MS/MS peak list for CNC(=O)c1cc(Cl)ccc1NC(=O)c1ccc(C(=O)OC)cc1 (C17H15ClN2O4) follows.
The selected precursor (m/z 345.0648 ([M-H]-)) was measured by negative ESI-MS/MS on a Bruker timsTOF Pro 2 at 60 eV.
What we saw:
76.0328  57 C6H4- | 116.0131  7 C7H2NO- | 120.0211  100 | 135.0452  40 C8H7O2- | 151.9909  14 C7H3ClNO- | 199.0183  6 | 200.0288  7 C12H7ClN- | 201.0341  5 | 209.0129  7 C9H6ClN2O2- | 227.0154  6 | 266.0257  37 | 268.0408  7
CCS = 181.7
